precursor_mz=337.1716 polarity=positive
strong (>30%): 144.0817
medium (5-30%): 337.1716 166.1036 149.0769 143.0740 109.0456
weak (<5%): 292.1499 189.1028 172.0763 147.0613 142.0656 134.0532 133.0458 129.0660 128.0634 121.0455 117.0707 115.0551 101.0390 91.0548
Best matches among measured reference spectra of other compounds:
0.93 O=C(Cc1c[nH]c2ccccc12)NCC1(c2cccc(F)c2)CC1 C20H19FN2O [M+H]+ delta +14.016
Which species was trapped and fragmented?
[M+H]+
Suggest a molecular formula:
C21H21FN2O
Precursor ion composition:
C21H22FN2O+
Any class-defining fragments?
109.0456 = fluorobenzyl
Which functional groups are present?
amide, benzene ring, indole, aryl fluoride
In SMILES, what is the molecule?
Cc1ccc2c(CC(=O)NCC3(c4cccc(F)c4)CC3)c[nH]c2c1
Which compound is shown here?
N-{[1-(3-fluorophenyl)cyclopropyl]methyl}-2-(6-methyl-1H-indol-3-yl)acetamide
MS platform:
Bruker timsTOF Pro 2
CE:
stepped 20/40/60 eV
Collision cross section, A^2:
180.1
